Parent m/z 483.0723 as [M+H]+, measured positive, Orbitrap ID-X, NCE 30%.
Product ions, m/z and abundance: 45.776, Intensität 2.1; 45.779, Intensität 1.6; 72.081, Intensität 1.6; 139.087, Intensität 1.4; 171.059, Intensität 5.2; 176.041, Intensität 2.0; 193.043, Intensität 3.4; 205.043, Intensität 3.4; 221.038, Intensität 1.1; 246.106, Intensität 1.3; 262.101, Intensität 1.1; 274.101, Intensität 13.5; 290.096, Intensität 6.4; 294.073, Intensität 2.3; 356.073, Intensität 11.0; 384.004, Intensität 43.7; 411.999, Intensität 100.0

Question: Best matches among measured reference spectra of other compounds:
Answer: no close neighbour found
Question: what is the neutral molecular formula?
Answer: C20H20ClFN4O3S2
Question: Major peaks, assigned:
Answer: 411.999 C16H12ClFN3O3S2+, 384.004 C15H12ClFN3O2S2+, 274.101 C14H16N3OS+, 205.043 C10H9N2OS+, 193.043 C9H9N2OS+
Question: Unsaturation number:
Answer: 12
Question: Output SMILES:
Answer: Cc1csc(-c2cc(S(=O)(=O)Nc3cc(F)ccc3Cl)cn2CC(=O)N2CCCC2)n1
